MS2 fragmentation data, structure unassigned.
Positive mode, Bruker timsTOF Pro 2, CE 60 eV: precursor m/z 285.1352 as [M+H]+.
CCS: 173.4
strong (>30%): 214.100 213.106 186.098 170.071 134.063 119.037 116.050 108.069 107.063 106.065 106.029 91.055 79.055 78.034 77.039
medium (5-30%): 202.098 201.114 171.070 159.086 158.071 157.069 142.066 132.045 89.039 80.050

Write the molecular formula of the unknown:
C15H16N4O2
Resolved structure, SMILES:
CCc1cc(Nc2ccc3c(c2)NC(=O)C(C)O3)ncn1
